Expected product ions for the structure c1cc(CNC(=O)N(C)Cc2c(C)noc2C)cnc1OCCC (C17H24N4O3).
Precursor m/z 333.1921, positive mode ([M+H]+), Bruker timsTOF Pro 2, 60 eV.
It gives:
DOMINANT (>30%): 133.040 151.051. INTERMEDIATE (5-30%): 78.035 80.051 105.046 106.029 108.045 109.053 110.061. MINOR (<5%): 82.066 90.035 91.042.
Ion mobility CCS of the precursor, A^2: 173.4
